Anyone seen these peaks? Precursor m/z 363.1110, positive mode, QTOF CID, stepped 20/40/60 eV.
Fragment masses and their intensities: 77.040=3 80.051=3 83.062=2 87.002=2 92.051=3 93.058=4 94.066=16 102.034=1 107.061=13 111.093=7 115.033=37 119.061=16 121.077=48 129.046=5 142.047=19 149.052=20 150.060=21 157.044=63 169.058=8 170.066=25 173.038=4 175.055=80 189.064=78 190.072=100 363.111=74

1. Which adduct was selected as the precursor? [M+H]+
2. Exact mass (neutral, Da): 362.1024
3. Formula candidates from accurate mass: C11H16ClF5N6 (-2.2 ppm), C10H23ClN4O6S (+2.9 ppm), C14H17F3N4O2S (+3.6 ppm), C12H25F2N2O2PS2 (-7.2 ppm), C14H23ClN4OS2 (+9.8 ppm); 116 CHNOPSFCl formulas within 10 ppm
4. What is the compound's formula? C14H17F3N4O2S
5. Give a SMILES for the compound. CCn1cc(S(=O)(=O)Nc2ccccc2NCC(F)(F)F)nc1C
6. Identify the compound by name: 1-ethyl-2-methyl-N-{2-[(2,2,2-trifluoroethyl)amino]phenyl}-1H-imidazole-4-sulfonamide
